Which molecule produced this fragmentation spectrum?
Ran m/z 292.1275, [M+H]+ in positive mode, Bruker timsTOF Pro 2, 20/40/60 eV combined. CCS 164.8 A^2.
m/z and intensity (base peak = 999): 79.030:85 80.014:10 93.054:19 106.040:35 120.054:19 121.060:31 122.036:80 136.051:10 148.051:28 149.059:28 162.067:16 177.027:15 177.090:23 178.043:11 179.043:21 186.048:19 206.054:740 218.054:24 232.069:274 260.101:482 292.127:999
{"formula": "C12H16F3N3O2", "smiles": "COC1CCN(c2ccc(OCC(F)(F)F)nn2)CC1"}
